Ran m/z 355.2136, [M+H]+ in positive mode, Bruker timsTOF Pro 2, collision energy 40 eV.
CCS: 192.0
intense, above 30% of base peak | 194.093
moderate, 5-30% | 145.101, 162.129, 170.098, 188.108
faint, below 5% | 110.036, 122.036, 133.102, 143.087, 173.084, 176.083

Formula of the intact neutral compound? C20H26N4O2. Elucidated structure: Cc1cc(C)c2c(c1)CCN(C(=O)Nc1ccnn1CC1CCOC1)C2.
